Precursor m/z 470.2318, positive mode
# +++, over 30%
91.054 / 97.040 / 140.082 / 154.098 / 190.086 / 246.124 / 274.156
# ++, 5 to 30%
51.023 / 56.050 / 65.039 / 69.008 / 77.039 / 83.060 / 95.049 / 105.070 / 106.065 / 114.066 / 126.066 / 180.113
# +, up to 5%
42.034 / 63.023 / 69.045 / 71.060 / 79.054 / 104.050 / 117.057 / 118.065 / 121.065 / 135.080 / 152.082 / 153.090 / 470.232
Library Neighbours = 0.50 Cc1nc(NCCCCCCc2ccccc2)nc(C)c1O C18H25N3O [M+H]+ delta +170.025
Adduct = [M+H]+
Formula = C25H32ClN5O2
Fragments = 274.156 C15H20N3O2+, 140.082 C6H10N3O+, 97.040 C4H5N2O+
Class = Diazinanes / Piperazines
Smiles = CCc1nn(CCCN2CCN(c3cccc(Cl)c3)CC2)c(=O)n1CCOc1ccccc1
Name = nefazodone
Instrument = Orbitrap ID-X, MSn scans merged into one pseudo-MS2
Collision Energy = merged NCE 20/40/45/60
